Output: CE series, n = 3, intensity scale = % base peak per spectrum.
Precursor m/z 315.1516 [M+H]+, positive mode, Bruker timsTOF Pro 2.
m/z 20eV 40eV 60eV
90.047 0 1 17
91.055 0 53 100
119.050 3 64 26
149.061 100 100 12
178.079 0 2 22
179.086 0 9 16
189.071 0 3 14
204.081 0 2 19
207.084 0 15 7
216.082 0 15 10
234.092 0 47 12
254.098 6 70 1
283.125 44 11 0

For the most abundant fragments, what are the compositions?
283.125 C17H16FN2O+, 254.098 C16H13FNO+, 216.082 C13H11FNO+, 149.061 C9H9O2+
Determine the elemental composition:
C18H19FN2O2
Molecular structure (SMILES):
C1NCCc2c1ccc(NC(=O)c1ccccc1COC)c2F
